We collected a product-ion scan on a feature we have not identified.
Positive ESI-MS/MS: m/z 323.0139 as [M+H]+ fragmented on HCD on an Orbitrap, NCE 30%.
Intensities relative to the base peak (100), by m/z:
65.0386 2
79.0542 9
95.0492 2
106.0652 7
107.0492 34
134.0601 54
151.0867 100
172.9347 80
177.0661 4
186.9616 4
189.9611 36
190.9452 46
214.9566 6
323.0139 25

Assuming [M+H]+, what neutral mass results? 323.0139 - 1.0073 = 322.0066 Da.
The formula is C12H11BrN4O2 (+0.3 ppm, RDBE 9).
Diagnostic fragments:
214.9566 C5H4BrN4O+, loss of C7H8O
189.9611 C4H5BrN3O+, loss of C8H7NO
186.9616 C4H4BrN4+, loss of C8H8O2
172.9347 C4H2BrN2O+, loss of C8H10N2O
151.0867 C8H11N2O+, loss of C4HBrN2O
134.0601 C8H8NO+, loss of C4H4BrN3O
107.0492 C7H7O+, loss of C5H5BrN4O
106.0652 C7H8N+, loss of C5H4BrN3O2
79.0542 C6H7+, loss of C6H5BrN4O2
This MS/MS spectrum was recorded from COc1ccccc1C=NNC(=O)c1[nH]ncc1Br, which has the formula C12H11BrN4O2.
